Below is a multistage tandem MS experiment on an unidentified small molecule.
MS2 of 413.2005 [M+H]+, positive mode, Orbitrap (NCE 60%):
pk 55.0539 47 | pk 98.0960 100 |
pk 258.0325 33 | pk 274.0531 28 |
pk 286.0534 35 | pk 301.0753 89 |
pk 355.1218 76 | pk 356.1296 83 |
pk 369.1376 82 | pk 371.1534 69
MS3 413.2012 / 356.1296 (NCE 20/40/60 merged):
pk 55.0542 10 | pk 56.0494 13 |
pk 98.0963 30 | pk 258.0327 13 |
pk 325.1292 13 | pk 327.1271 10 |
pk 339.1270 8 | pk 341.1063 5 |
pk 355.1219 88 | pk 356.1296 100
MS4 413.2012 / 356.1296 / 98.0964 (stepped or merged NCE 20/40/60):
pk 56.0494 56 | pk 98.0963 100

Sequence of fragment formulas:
C22H29N4O2S+, minus C4H9 gives C18H20N4O2S+, minus C12H8N3O2S gives C6H12N+
Q: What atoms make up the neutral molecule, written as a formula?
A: C22H28N4O2S
Q: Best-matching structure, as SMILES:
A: CCCOc1ccc(-c2nc(SC)nc(N3CCC(C)CC3)c2C#N)cc1OC
